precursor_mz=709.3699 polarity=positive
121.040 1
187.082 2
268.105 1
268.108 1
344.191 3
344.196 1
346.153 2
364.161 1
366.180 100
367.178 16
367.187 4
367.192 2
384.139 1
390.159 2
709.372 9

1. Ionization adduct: [2M+Na]+
2. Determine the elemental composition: C19H25N3O3
3. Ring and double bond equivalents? 9
4. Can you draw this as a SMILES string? Cn1c(CNC(=O)CC2(O)CCCCC2)cc(=O)n1-c1ccccc1
5. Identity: 2-(1-hydroxycyclohexyl)-N-[(2-methyl-5-oxo-1-phenyl-2,5-dihydro-1H-pyrazol-3-yl)methyl]acetamide
6. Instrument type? Bruker timsTOF Pro 2
7. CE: stepped 20/40/60 eV
8. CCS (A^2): 252.1
